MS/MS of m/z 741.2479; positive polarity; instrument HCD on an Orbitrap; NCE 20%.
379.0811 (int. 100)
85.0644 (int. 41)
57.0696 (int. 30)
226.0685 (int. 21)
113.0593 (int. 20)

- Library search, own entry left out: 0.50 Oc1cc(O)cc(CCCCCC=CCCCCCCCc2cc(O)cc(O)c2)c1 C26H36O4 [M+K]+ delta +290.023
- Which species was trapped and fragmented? [M+NH4]+
- Formula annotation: C34H36F3NO13
- Proposed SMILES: c12cccc(OC)c1C(=O)c1c(O)c3c(c(O)c1C2=O)CC(O)(C(=O)COC(=O)CCCC)CC3OC1CC(NC(=O)C(F)(F)F)C(O)C(C)O1
- What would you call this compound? Valrubicin
